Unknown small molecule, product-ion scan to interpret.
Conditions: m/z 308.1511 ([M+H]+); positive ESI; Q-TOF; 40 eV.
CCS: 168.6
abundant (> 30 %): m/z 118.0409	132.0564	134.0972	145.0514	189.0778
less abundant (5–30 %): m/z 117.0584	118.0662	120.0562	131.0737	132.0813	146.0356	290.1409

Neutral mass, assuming [M+H]+: 308.1511 - 1.0073 = 307.1438 Da.
With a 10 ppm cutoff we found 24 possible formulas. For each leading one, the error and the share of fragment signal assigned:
C17H17N5O +1.7 ppm, 100%
C14H18FN5O2 -2.0 ppm, 100%
C15H22N3O2P -3.7 ppm, 84%
C14H21N5OS -9.3 ppm, 96%
Candidate C17H17N5O preferred (+1.7 ppm, RDBE 12); candidates such as C14H18FN5O2 achieve the same coverage only with more heteroatom kinds.
Main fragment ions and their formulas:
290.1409 C17H16N5+, loss of water (H2O)
189.0778 C9H9N4O+, loss of C8H9N
146.0356 C7H4N3O+, loss of C10H14N2
145.0514 C7H5N4+, loss of C10H13NO
134.0972 C9H12N+, loss of C8H6N4O
131.0737 C9H9N+, loss of C8H9N4O
118.0662 C8H8N+, loss of C9H10N4O
118.0409 C6H4N3+, loss of C11H14N2O
117.0584 C8H7N+, loss of C9H11N4O
Structural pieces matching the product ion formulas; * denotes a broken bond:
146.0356 *C(=O)c1nccn2ccnc12
118.0409 *c1nccn2ccnc12
Solution: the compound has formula C17H17N5O and SMILES CN1CCN(C(=O)c2nccn3ccnc23)Cc2ccccc21.
